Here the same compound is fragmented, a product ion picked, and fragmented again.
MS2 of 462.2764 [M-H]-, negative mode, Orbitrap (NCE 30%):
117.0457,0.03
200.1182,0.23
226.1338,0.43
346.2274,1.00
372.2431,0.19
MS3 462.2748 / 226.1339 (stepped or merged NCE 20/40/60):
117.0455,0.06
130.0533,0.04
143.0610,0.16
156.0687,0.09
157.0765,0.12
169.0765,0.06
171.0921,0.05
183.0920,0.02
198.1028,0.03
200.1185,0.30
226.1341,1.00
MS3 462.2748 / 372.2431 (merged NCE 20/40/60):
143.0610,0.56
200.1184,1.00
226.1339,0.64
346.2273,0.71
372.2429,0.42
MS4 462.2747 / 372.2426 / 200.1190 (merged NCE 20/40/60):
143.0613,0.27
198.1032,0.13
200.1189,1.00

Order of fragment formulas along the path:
C28H36N3O3-, minus C14H20O3 gives C14H16N3-
C28H36N3O3-, minus C3H6O3 gives C25H30N3-, minus C13H16 gives C12H14N3-
FORMULA	C28H37N3O3
SMILES	CCOCCn1c(C2CCN(CCc3ccc(C(C)(C)C(=O)O)cc3)CC2)nc2ccccc21
NAME	Bilastine
